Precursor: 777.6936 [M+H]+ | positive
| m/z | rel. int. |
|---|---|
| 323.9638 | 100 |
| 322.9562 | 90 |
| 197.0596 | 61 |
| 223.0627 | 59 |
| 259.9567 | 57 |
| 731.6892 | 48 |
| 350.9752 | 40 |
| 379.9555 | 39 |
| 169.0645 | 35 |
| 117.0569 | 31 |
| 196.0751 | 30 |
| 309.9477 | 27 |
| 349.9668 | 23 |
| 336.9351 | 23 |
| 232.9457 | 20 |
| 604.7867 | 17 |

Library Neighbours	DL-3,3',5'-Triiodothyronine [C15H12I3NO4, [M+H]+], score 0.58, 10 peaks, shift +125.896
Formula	C15H11I4NO4
Neutral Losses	CH2O2 (formic acid (or H2O + CO)) to 731.6892
Smiles	O(c1cc(I)c(O)c(I)c1)c1c(I)cc(CC(N)C(=O)O)cc1I
Name	D-Thyroxine
Reported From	Homo sapiens
Instrument	Orbitrap ID-X, MSn scans merged into one pseudo-MS2
Collision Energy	NCE 20/30/40/60 merged
